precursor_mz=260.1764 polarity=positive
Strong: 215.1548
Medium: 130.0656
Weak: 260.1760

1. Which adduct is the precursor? [M+H]+
2. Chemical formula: C15H21N3O
3. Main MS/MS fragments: 215.1548 C14H19N2+; 130.0656 C9H8N+
4. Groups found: amide, secondary amine, nitrile, benzene ring
5. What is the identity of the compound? 2-{[(4-cyano-3-methylphenyl)methyl]amino}-2,3-dimethylbutanamide
6. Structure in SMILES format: Cc1cc(CNC(C)(C(N)=O)C(C)C)ccc1C#N
7. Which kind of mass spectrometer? Bruker timsTOF Pro 2
8. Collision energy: 20 eV
9. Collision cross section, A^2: 169.0
